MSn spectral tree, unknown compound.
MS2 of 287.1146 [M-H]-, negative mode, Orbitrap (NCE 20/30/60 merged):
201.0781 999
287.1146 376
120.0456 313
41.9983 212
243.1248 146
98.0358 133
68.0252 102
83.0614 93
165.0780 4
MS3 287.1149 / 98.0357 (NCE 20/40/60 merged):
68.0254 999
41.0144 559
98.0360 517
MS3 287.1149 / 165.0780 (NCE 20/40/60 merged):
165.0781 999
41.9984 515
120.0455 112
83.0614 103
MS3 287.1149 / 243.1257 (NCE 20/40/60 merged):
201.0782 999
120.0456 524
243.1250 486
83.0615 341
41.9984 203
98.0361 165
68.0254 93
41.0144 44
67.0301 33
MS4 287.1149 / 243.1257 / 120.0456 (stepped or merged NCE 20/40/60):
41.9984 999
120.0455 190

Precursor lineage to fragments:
C14H15N4O3-, minus C7H6O2 gives C7H9N4O-
C14H15N4O3-, minus CO2 gives C13H15N4O-, minus C6H9N3 gives C7H6NO-
Identify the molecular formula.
C14H16N4O3
Assigned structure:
CC(C)n1ncnc1CNC(=O)c1cccc(C(=O)O)c1
